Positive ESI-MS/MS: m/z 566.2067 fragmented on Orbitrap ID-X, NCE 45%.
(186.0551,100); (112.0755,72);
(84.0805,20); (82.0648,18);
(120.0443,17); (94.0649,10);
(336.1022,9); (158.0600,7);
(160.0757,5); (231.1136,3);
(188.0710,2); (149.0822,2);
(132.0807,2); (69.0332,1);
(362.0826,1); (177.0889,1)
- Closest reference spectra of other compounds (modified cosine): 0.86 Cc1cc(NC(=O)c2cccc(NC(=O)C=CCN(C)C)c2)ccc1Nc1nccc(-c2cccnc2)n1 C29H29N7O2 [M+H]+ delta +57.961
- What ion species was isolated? [M+H]+
- Candidate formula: C31H28ClN7O2
- Elucidated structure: CN(C)CC=CC(=O)Nc1ccc(C(=O)Nc2cccc(Nc3ncc(Cl)c(-c4c[nH]c5ccccc45)n3)c2)cc1
- Which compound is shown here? THZ1
